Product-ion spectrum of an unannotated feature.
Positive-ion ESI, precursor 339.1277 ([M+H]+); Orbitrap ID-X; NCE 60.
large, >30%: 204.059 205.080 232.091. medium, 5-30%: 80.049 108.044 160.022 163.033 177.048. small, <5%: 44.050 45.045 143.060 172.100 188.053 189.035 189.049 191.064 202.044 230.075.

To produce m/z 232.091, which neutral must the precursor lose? C6H5NO. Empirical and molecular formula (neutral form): C18H18N4OS. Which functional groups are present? aniline nitrogen, pyridine, thiophene, pyrimidine. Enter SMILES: c1cnc2c(c1)CN(c1ncnc3sc4c(c13)CCCC4)CCO2.
